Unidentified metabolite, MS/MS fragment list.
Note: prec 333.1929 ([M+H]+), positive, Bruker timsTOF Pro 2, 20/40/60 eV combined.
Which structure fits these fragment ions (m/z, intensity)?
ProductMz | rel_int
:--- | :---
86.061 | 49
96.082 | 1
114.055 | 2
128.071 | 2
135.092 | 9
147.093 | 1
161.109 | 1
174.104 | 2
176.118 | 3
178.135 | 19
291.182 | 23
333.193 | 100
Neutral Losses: C2H2O (ketene) to 291.182
Formula: C17H24N4O3
Smiles: CC(=O)N1CCOC(C(=O)N2CCN(c3cnccc3C)CC2)C1
